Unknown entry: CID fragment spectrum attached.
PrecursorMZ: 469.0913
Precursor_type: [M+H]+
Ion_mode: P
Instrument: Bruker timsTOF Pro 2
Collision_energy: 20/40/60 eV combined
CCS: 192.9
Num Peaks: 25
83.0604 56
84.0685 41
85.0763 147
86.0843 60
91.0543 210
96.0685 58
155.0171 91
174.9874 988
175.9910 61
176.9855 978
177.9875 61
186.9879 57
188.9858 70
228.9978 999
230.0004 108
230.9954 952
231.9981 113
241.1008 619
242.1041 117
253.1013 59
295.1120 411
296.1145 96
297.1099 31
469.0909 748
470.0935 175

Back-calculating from [M+H]+, 469.0913 - 1.0073 yields a neutral mass of 468.0840 Da.
The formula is C19H25BrN4O3S (+2.0 ppm, RDBE 9).
Fragment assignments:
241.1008 C11H17N2O2S+, loss of C8H9BrN2O
228.9978 C8H10BrN2O+, loss of C11H16N2O2S
174.9874 C5H8BrN2+, loss of C14H18N2O3S
155.0171 C7H7O2S+, loss of C12H19BrN4O
91.0543 C7H7+, loss of C12H19BrN4O3S
86.0843 C4H10N2+, loss of C15H16BrN2O3S
85.0763 C4H9N2+, loss of C15H17BrN2O3S
Product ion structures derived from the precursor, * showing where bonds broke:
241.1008 *N1CCN(S(=O)(=O)c2ccc(C)cc2)CC1
228.9978 *C(=O)CCn1nc(C)c(Br)c1C
174.9874 *n1nc(C)c(Br)c1C
155.0171 *S(=O)(=O)c1ccc(C)cc1
ID: Cc1ccc(S(=O)(=O)N2CCN(C(=O)CCn3nc(C)c(Br)c3C)CC2)cc1  FORMULA: C19H25BrN4O3S
